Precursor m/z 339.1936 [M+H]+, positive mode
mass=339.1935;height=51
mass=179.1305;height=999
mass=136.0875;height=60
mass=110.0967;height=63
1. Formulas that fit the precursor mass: C15H31O6P (+1.5 ppm), C18H22N6O (+2.4 ppm), C10H23F5N6O (+2.9 ppm), C15H26N6OS (-7.6 ppm); 35 CHNOPSFCl formulas within 10 ppm
2. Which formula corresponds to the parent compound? C18H22N6O
3. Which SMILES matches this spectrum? Cc1cccc(-c2noc(CN3CCCC(Cn4cncn4)C3)n2)c1
4. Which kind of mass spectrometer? Bruker timsTOF Pro 2
5. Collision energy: 20/40/60 eV combined
6. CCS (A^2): 184.0
